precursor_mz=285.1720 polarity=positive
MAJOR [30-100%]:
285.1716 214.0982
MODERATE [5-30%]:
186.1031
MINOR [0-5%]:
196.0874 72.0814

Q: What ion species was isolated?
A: [M+H]+
Q: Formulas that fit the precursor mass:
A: C15H25ClN2O (-2.9 ppm), C16H20N4O (+3.6 ppm), C8H24N6O3S (+5.9 ppm), C11H20F4N4 (+8.1 ppm), C9H17FN10 (+9.0 ppm); 16 CHNOPSFCl formulas within 10 ppm
Q: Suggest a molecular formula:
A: C16H20N4O
Q: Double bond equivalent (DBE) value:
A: 9
Q: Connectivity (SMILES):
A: N#Cc1ccc(N2CCC(C(=O)N3CCCC3)CC2)cn1
Q: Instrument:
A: Bruker timsTOF Pro 2
Q: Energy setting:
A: 20 eV
Q: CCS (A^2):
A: 173.2
